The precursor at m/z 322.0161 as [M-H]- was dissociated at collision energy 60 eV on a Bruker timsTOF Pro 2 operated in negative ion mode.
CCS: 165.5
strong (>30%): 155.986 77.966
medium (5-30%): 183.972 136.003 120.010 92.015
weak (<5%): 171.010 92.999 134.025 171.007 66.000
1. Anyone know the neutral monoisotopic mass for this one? 323.0230
2. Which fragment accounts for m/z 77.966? NO2S-
3. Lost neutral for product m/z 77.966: C11H13ClO4
4. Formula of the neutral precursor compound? C11H14ClNO6S
5. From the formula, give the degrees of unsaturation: 5
6. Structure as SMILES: COc1cc(Cl)c(S(=O)(=O)NCCC(=O)O)cc1OC
7. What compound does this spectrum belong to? 3-(2-chloro-4,5-dimethoxybenzenesulfonamido)propanoic acid
